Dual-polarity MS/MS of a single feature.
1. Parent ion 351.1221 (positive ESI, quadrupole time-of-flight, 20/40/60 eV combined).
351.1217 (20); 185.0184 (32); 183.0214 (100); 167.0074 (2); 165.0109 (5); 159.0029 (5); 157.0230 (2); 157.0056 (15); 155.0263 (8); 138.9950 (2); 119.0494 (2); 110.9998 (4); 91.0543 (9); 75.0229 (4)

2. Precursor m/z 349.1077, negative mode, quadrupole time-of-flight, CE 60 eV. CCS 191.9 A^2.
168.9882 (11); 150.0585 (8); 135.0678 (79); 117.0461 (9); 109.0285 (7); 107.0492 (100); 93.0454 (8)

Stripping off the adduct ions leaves 350.1148 from 351.1221 as [M+H]+, 350.1150 from 349.1077 as [M-H]-.
Formula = C16H19ClN4O3
Fragments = from the [M-H]- precursor, 135.0678 C6H7N4-; 107.0492 C7H7O-; 93.0454 C5H5N2-
Smiles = COC1CN(Cc2cc(Cl)c3c(c2)OCCO3)CC1c1c[nH]nn1
